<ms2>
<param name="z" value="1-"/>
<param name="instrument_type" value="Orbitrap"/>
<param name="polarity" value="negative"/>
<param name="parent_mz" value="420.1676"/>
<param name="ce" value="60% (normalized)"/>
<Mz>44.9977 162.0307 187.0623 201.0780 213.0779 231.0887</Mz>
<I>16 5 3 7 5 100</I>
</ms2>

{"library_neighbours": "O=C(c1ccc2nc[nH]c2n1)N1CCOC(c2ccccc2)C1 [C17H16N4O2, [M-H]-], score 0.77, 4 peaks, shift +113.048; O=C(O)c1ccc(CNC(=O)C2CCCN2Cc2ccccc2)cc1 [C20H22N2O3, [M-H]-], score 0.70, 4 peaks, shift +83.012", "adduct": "[M+HCOO]-", "formula": "C21H21N5O2", "groups": "benzene ring, pyridine, indole, morpholine, pyrimidine", "smiles": "O=c1c2cnc(N3CCOCC3)nc2ccn1CCc1c[nH]c2ccccc12"}
